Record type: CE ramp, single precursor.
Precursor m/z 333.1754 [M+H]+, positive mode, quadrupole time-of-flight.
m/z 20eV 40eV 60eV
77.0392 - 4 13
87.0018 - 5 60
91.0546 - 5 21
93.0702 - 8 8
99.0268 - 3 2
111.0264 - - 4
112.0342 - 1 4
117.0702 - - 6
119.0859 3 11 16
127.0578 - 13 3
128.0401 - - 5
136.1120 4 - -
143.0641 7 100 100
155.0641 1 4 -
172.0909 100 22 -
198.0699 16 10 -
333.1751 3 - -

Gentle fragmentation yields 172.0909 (C7H14N3S+) as the main ion, while stronger fragmentation makes 143.0641 (C6H11N2S+) the main ion.
Formula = C17H24N4OS
Smiles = Cc1ccccc1CCNC(=O)NCc1nnc(C(C)(C)C)s1
